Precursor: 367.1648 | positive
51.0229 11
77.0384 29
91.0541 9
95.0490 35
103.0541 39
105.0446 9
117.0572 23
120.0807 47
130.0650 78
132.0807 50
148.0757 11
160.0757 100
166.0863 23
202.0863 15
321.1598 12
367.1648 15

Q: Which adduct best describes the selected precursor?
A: [M+H]+
Q: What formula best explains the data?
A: C21H22N2O4
Q: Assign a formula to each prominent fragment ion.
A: 160.0757 C10H10NO+, 132.0807 C9H10N+, 130.0650 C9H8N+
Q: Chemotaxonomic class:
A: Organic acids and derivatives > Carboxylic acids and derivatives > Amino acids, peptides, and analogues
Q: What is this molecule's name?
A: EiM08-13459
Q: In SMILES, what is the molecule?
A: COc1cccc2ccn(CCC(=O)NC(Cc3ccccc3)C(=O)O)c12
Q: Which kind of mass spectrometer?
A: Orbitrap ID-X, MSn scans merged into one pseudo-MS2
Q: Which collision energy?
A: merged NCE 20/30/40/60
